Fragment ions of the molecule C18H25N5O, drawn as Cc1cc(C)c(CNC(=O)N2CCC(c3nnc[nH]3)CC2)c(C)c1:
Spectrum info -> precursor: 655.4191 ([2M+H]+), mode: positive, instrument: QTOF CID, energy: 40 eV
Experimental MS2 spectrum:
[133.102, 100%] "C10H13+",
[151.098, 16%] "C7H11N4+",
[153.117, 5%],
[179.095, 15%],
[196.119, 9%] "C8H14N5O+",
[208.116, 3%],
[311.189, 8%] "C18H23N4O+",
[328.214, 59%] "C18H26N5O+"
